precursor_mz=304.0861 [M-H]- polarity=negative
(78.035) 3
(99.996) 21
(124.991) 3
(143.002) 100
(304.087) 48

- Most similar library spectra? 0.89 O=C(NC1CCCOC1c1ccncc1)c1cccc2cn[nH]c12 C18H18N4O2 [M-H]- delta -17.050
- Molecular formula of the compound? C15H16ClN3O2
- Peak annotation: 143.002 C5H4ClN2O-; 124.991 C5H2ClN2-; 99.996 C4H3ClN-
- Which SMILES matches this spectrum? O=C(NC1CCCOC1c1ccncc1)c1cc(Cl)c[nH]1
- MS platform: Bruker timsTOF Pro 2
- Which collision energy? stepped 20/40/60 eV
- Collision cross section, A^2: 172.4
